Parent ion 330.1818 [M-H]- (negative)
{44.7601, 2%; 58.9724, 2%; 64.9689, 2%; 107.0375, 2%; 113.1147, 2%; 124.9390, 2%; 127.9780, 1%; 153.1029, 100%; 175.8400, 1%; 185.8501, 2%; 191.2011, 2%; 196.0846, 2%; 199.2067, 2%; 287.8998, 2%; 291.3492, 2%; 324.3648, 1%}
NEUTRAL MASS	331.1896
CANDIDATE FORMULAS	C18H25N3O3 (-1.6 ppm), C12H26N7O2P (+1.6 ppm), C10H27ClFN7O2 (-2.4 ppm); 24 CHNOPSFCl formulas within 10 ppm
FORMULA	C18H25N3O3
GROUPS	amide; methoxy; urea; benzene ring; pyrrolidine
SMILES	C(=O)(NC1CC1)C1CCCN1C(=O)NCc1cc(C)cc(OC)c1
INSTRUMENT	Bruker timsTOF Pro 2
COLLISION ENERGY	20/40/60 eV combined
CCS	202.2
